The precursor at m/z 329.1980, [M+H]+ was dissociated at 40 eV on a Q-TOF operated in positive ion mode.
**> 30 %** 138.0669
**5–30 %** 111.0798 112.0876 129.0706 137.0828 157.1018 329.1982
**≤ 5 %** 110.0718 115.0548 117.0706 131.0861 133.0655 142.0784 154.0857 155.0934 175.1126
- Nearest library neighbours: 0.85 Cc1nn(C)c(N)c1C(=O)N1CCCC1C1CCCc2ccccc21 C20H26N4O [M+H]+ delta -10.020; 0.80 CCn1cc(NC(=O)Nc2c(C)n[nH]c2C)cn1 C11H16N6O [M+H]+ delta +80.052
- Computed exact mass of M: 328.1899
- Which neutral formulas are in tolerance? C18H24N4O2 (+2.4 ppm), C12H26F2N4O4 (-4.5 ppm), C13H25ClN8 (+5.0 ppm), C13H22F2N8 (-8.6 ppm), C12H29ClN4O4 (+9.1 ppm); 30 CHNOPSFCl formulas within 10 ppm
- Determine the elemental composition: C18H24N4O2
- Identify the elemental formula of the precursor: C18H25N4O2+
- Annotate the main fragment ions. 157.1018 C12H13+, 142.0784 C11H10+, 138.0669 C6H8N3O+, 137.0828 C6H9N4+, 129.0706 C10H9+, 112.0876 C5H10N3+
- What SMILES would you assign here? CCC1(CNC(=O)c2c(C)nn(C)c2N)OCCc2ccccc21
- Structure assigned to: 5-amino-N-[(1-ethyl-3,4-dihydro-1H-2-benzopyran-1-yl)methyl]-1,3-dimethyl-1H-pyrazole-4-carboxamide
